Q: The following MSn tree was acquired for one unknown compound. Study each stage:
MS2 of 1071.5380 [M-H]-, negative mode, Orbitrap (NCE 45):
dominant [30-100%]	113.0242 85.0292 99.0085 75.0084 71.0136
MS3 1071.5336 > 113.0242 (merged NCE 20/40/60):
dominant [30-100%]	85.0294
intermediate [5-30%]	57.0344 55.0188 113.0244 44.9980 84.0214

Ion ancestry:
C53H83O22- -(C48H78O19)-> C5H5O3-
What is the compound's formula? C53H84O22
Q: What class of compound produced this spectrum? Lipids and lipid-like molecules > Prenol lipids > Terpene glycosides
Structure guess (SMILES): CC1OC(OC2C(O)COC(OC3C(OC4CCC5(C)C(CCC6(C)C5CC=C5C7CC(C)(C)CCC7(C(=O)OC7OC(CO)C(O)C(O)C7O)CCC56C)C4(C)C)OC(C(=O)O)C(O)C3O)C2O)C(O)C(O)C1O
